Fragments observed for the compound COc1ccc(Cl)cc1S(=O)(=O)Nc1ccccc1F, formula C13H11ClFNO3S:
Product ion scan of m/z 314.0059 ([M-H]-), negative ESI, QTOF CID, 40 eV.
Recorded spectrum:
ion 89.0281: 21
ion 109.0335: 71
ion 110.0418: 100 = C6H5FN-
ion 141.9828: 9
ion 215.0152: 31
ion 234.0133: 58
ion 297.9735: 9 = C12H6ClFNO3S-
